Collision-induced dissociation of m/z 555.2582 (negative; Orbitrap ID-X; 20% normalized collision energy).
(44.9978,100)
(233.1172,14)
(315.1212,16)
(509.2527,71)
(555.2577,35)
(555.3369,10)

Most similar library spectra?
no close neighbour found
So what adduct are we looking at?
[M+HCOO]-
Possible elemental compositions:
C19H40ClN8O4P (+0.3 ppm), C19H31F5N10O (-0.5 ppm), C34H38O2S (+1.5 ppm), C30H38O7 (-3.4 ppm); 113 CHNOPSFCl formulas within 5 ppm
Deduce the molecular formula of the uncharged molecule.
C30H38O7
What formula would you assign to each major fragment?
509.2527 C30H37O7-; 315.1212 C18H19O5-; 233.1172 C14H17O3-; 44.9978 CHO2-
Name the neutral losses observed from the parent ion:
CH2O2 (formic acid from the adduct) to 509.2527
Assign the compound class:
Prenol lipids
Top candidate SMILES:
C=C1C(=O)OC2CC(C)C3(O)C=C(C(C)=O)C4(CC3CC12)C(=O)OC1CC(C)C(CCC(C)=O)=CCC14
What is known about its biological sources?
Xanthium strumarium, Xanthium pungens
